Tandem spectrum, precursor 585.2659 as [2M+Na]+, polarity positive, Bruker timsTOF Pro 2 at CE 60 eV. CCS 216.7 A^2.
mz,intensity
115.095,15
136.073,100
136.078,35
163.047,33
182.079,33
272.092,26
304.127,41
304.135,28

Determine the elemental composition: C13H19N3O4
What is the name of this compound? 2-(methoxymethyl)-1-[2-(1-methyl-1H-pyrazol-5-yl)acetyl]pyrrolidine-2-carboxylic acid
Translate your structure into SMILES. COCC1(C(=O)O)CCCN1C(=O)Cc1ccnn1C
